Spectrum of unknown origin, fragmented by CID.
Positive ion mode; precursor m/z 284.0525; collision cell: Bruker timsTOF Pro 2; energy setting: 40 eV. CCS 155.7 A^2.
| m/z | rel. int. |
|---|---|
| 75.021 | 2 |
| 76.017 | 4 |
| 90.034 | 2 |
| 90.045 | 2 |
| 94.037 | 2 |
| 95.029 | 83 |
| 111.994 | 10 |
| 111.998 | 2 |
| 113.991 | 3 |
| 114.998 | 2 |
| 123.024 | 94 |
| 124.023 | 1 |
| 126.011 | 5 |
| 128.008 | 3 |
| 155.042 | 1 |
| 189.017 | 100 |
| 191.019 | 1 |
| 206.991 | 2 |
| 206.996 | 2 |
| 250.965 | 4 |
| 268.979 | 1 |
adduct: [M+H-NH3]+
precursor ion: C13H9F3NO3+
formula: C13H11F3N2O3
smiles: C#CCC(NC(=O)c1ccccc1OC(F)(F)F)C(N)=O
